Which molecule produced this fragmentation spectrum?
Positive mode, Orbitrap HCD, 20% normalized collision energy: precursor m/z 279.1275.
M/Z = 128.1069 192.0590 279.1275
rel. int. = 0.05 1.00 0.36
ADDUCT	[M+H]+
NEUTRAL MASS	278.1201
PRECURSOR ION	C13H19N4OS+
FRAGMENTS	192.0590 C9H10N3S+, 128.1069 C7H14NO+
NEUTRAL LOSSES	C4H9NO (morpholine) to 192.0590
FORMULA	C13H18N4OS
RDBE	7
GROUPS	tertiary amine; morpholine; thiophene; pyrimidine
SMILES	CC(CN1CCOCC1)Nc1ncnc2sccc12
